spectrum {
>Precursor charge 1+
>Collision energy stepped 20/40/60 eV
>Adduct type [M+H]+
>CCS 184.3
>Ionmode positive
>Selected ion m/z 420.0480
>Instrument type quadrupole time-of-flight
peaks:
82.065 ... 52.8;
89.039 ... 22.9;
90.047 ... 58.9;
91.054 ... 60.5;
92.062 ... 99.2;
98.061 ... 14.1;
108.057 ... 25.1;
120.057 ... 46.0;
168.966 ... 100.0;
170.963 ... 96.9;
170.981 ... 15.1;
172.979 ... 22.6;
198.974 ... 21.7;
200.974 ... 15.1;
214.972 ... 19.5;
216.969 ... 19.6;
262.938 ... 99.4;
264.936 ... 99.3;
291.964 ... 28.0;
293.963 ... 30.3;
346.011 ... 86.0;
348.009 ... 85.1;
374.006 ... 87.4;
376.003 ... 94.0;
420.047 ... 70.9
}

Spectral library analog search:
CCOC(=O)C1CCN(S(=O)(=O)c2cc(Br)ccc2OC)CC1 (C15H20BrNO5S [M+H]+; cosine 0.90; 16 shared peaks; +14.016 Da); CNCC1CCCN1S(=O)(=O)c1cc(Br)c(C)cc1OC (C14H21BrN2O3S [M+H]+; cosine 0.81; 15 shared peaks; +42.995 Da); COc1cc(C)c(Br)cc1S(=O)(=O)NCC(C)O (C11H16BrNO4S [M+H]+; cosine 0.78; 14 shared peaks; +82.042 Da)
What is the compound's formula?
C16H22BrNO5S
Annotated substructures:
ester; methoxy; sulfonamide; benzene ring; piperidine; aryl bromide
Tentative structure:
CCOC(=O)C1CCN(S(=O)(=O)c2cc(Br)c(C)cc2OC)CC1
